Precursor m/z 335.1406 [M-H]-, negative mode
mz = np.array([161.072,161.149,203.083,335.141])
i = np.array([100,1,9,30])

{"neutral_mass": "336.1474", "formula": "C20H20N2O3", "precursor_ion": "C20H19N2O3-", "fragments": "203.083 C11H11N2O2-, 161.072 C9H9N2O-", "smiles": "O=C(CC1OCCc2ccccc21)Nc1ccc2c(c1)CCC(=O)N2", "instrument": "Bruker timsTOF Pro 2", "collision_energy": "20 eV", "ccs": "189.4"}
